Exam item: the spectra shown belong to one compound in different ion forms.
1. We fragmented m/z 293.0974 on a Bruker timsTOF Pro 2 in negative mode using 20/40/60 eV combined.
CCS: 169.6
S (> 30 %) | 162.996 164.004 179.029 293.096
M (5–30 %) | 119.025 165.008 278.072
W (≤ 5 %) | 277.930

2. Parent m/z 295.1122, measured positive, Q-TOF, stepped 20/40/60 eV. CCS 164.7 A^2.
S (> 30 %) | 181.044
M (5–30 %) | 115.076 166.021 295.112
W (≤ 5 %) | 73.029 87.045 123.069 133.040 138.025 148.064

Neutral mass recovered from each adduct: 294.1047 from 293.0974 as [M-H]-, 294.1049 from 295.1122 as [M+H]+.
{"formula": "C14H18N2O3S", "fragments": "from the [M-H]- precursor, 278.072 C13H14N2O3S-; 179.029 C8H7N2OS-; 164.004 C7H4N2OS-; 162.996 C7H3N2OS-", "smiles": "COc1ccc2nc(SCCC3OCCCO3)[nH]c2c1", "name": "2-{[2-(1,3-dioxan-2-yl)ethyl]sulfanyl}-6-methoxy-1H-1,3-benzodiazole"}
